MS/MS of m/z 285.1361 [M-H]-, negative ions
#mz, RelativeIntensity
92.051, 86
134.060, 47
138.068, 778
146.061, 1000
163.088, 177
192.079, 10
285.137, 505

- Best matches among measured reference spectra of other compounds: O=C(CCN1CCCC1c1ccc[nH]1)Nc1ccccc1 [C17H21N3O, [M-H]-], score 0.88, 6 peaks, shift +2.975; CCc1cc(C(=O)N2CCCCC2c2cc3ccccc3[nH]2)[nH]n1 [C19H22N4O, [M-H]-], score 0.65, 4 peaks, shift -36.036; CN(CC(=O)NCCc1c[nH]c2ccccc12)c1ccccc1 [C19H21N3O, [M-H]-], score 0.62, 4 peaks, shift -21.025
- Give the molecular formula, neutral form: C15H18N4O2
- What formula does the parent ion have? C15H17N4O2-
- Substructure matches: amide; benzene ring; pyrazole
- Output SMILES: C(C)(C(=O)NCCC(=O)Nc1ccccc1)n1cccn1
- Instrument: Bruker timsTOF Pro 2
- Collision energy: 20 eV
- Collision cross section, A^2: 168.7
